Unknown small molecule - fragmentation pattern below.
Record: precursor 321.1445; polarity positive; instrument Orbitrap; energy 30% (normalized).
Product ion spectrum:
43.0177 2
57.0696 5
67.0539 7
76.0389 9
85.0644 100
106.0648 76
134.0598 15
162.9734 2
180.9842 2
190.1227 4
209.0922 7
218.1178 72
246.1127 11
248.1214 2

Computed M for [M+H]+: 321.1445 - 1.0073 = 320.1372
24 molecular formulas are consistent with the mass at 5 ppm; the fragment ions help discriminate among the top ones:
C16H20N2O5 0.0 ppm, 63%
C10H21N6O4P +3.2 ppm, 63%
C9H17FN8O4 +4.8 ppm, 63%
Parsimony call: C16H20N2O5 (0.0 ppm, RDBE 8) beats C10H21N6O4P, which covers the fragments equally but needs more heteroatom kinds.
Candidate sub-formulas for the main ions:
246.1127 C14H16NO3+, loss of glycine (C2H5NO2)
218.1178 C13H16NO2+, loss of C3H5NO3
209.0922 C10H13N2O3+, loss of C6H8O2
134.0598 C8H8NO+, loss of C8H13NO4
106.0648 C7H8N+, loss of C9H13NO5
85.0644 C5H9O+, loss of C11H12N2O4
76.0389 C2H6NO2+, loss of C14H15NO3
67.0539 C5H7+, loss of C11H14N2O5
57.0696 C4H9+, loss of C12H12N2O5; butyl cation
Match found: C16H20N2O5 / O=C(O)CNC(=O)Cc1ccc(NC(=O)C2CCCCO2)cc1
